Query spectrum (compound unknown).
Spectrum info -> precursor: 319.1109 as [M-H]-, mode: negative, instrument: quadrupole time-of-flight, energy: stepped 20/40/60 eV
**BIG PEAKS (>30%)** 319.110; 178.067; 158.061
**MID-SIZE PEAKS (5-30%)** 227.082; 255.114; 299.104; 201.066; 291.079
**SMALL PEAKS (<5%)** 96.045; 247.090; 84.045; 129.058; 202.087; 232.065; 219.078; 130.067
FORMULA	C16H17FN2O4
SMILES	c1cc(F)c(C(=O)NC2(C(=O)O)CCC2)cc1N1CCCC1=O
